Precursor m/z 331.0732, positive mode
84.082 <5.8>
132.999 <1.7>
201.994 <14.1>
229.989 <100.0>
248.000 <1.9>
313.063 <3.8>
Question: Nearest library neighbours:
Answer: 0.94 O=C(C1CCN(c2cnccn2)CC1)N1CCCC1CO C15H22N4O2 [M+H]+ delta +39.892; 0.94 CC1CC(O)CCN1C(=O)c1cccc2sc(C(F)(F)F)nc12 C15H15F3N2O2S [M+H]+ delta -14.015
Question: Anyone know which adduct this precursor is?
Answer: [M+H]+
Question: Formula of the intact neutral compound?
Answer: C14H13F3N2O2S
Question: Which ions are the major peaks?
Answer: 229.989 C9H3F3NOS+, 201.994 C8H3F3NS+, 84.082 C5H10N+
Question: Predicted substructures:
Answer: amide; alcohol; benzene ring; pyrrolidine; thiazole; trifluoromethyl
Question: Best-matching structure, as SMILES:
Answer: O=C(c1cccc2sc(C(F)(F)F)nc12)N1CCCC1CO
Question: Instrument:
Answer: Bruker timsTOF Pro 2
Question: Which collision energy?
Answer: 40 eV
Question: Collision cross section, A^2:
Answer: 167.0
